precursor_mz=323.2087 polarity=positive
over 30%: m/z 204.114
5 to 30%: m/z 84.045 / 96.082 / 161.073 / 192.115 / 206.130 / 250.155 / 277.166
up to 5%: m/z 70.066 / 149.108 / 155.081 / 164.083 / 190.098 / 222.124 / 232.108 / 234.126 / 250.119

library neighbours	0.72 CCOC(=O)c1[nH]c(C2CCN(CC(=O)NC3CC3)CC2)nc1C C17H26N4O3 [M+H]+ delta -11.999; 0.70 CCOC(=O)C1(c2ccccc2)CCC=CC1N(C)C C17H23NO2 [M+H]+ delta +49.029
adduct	[M+H]+
formula	C16H26N4O3
fragments	277.166 C14H21N4O2+; 250.155 C13H20N3O2+; 232.108 C12H14N3O2+; 206.130 C11H16N3O+; 204.114 C11H14N3O+; 192.115 C10H14N3O+; 96.082 C6H10N+; 84.045 C4H6NO+
neutral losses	C2H6O (ethanol) to 277.166
groups	ester; amide; tertiary amine; piperidine; imidazole
smiles	[nH]1c(C2CCN(C(=O)CN(C)C)CC2)nc(C)c1C(=O)OCC
name	ethyl 2-{1-[2-(dimethylamino)acetyl]piperidin-4-yl}-4-methyl-1H-imidazole-5-carboxylate
instrument	Bruker timsTOF Pro 2
collision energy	40 eV
ccs	173.0
